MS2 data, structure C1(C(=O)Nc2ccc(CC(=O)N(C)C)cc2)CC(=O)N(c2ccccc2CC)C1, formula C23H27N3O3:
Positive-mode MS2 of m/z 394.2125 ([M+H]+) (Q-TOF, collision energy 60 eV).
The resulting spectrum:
91.0552:0.043[C7H7+]  106.0662:0.256[C7H8N+]  118.0661:0.263[C8H8N+]  119.0739:1.000[C8H9N+]  132.0814:0.023[C9H10N+]  134.0973:0.518[C9H12N+]  160.0765:0.089[C10H10NO+]  188.0711:0.029[C11H10NO2+]  233.1298:0.021[C13H17N2O2+]
CCS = 193.1
